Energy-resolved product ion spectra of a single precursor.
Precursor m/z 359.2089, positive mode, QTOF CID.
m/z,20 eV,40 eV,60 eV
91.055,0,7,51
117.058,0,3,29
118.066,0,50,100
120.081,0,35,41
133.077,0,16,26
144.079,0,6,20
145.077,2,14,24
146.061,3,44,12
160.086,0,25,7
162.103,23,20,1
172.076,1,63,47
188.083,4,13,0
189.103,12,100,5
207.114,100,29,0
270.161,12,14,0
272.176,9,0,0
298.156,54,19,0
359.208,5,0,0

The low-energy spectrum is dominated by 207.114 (C11H15N2O2+), the high-energy spectrum by 118.066 (C8H8N+).
1. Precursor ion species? [M+H]+
2. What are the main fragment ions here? 298.156 C17H20N3O2+, 270.161 C16H20N3O+, 207.114 C11H15N2O2+, 189.103 C11H13N2O+, 188.083 C10H10N3O+, 172.076 C11H10NO+, 162.103 C9H12N3+, 160.086 C9H10N3+
3. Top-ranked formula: C19H26N4O3
4. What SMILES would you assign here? Cc1c(NCc2noc(C3CCCCC3)n2)cccc1C(=O)NCCO
